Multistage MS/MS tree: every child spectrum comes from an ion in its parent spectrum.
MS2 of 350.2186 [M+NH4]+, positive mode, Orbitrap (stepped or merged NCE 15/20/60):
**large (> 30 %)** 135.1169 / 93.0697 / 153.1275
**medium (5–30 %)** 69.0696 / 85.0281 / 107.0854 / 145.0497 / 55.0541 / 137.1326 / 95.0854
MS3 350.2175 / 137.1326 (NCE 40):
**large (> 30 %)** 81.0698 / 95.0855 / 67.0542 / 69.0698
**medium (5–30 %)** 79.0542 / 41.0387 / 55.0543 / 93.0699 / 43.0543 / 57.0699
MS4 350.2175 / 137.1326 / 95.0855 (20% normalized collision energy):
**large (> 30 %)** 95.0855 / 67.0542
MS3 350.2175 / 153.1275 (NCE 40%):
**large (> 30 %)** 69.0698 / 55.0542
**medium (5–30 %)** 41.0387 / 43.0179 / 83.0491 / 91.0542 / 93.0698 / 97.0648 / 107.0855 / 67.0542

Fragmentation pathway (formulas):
C16H32NO7+, minus C6H15NO7 gives C10H17+, minus C3H6 gives C7H11+
C16H32NO7+, minus C6H15NO6 gives C10H17O+
{"formula": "C16H28O7", "class": "Lipids and lipid-like molecules > Prenol lipids > Terpene glycosides", "smiles": "CC(C)=CCC(O)C(C)=CCOC1OC(CO)C(O)C(O)C1O", "name": "Rosiridin", "main_genus": "Rhodiola"}
